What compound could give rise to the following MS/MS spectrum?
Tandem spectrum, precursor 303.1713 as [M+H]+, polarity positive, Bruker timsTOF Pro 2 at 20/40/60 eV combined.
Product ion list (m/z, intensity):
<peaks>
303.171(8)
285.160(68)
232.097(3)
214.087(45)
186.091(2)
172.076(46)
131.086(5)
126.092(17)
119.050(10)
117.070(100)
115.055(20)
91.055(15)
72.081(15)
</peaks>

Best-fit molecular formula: C17H22N2O3
Compound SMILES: Cc1ccc(-c2cnc(CCC(=O)N(C)C(C)CO)o2)cc1
